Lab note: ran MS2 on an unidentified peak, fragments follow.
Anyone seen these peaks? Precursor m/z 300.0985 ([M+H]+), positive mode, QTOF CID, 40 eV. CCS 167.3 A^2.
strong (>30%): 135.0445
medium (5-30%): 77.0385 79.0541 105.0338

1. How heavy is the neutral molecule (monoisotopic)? 299.0906
2. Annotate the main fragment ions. 135.0445 C8H7O2+; 105.0338 C7H5O+; 79.0541 C6H7+; 77.0385 C6H5+
3. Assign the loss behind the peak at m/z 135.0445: C7H7N3O2
4. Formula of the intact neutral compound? C15H13N3O4
5. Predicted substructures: aniline nitrogen, benzene ring, furan
6. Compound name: N-[(1,3-dioxaindan-4-yl)methyl]-5-(2-methylfuran-3-yl)-1,3,4-oxadiazol-2-amine
7. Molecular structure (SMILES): c1cc(-c2nnc(NCc3cccc4c3OCO4)o2)c(C)o1
